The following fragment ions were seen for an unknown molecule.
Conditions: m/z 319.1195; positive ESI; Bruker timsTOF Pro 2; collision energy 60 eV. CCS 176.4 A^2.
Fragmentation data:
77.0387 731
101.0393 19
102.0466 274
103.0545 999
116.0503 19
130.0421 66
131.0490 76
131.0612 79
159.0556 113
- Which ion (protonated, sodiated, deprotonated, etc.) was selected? [M+H]+
- Molecular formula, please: C18H14N4O2
- Top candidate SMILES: Cc1ccc(C#N)cc1NC(=O)Cc1n[nH]c(=O)c2ccccc12
